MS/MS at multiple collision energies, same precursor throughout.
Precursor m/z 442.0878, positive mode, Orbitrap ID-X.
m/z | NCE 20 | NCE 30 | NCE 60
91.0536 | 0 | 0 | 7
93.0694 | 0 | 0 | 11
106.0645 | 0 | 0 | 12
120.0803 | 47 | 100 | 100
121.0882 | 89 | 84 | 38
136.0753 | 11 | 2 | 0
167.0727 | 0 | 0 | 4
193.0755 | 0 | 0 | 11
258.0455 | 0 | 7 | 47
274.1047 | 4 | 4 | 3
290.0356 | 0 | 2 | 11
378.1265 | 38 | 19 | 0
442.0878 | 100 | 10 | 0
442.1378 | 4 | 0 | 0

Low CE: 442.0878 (C21H20N3O4S2+) most intense. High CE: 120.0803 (C8H10N+) most intense.
Question: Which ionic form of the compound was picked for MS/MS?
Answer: [M+H]+
Question: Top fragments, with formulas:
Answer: 378.1265 C21H20N3O2S+, 258.0455 C13H10N2O2S+, 193.0755 C13H9N2+, 121.0882 C8H11N+, 120.0803 C8H10N+, 106.0645 C7H8N+, 93.0694 C7H9+
Question: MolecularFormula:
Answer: C21H19N3O4S2
Question: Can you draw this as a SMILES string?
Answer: c1(NC2=NS(=O)(=O)c3ccccc32)ccc(S(=O)(=O)Nc2cc(C)ccc2C)cc1
